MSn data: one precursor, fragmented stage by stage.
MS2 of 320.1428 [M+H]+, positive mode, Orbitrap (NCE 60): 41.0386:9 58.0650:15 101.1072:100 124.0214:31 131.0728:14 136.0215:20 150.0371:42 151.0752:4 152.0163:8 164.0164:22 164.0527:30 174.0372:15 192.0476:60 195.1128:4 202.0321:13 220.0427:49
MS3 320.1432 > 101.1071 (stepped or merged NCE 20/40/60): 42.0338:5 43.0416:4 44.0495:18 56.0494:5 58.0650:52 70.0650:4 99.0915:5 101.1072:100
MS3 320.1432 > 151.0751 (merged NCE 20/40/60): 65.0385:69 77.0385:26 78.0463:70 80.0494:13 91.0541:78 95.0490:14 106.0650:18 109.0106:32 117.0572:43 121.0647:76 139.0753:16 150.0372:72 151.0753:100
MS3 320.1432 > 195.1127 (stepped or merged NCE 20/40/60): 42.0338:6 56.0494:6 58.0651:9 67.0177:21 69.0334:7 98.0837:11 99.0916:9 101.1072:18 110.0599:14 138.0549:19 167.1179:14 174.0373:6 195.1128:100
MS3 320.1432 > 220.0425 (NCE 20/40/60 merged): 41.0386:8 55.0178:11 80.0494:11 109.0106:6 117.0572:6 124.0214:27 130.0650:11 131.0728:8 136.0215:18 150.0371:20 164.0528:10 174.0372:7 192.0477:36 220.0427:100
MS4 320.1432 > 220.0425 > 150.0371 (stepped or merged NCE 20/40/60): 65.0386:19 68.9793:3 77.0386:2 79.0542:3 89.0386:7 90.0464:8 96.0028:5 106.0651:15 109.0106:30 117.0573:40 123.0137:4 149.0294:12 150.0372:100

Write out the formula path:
C16H22N3O2S+ -(C11H9NO2S)-> C5H13N2+
C16H22N3O2S+ -(C7H11N3S)-> C9H11O2+
C16H22N3O2S+ -(C6H7NS)-> C10H15N2O2+
C16H22N3O2S+ -(C5H12N2)-> C11H10NO2S+ -(C3H2O2)-> C8H8NS+
formula: C16H21N3O2S
smiles: CN1CCN(C(=O)CC2CSc3ccccc3NC2=O)CC1
name: 3-[2-(4-methyl-1-piperazinyl)-2-oxoethyl]-2,3-dihydro-1,5-benzothiazepin-4(5H)-one
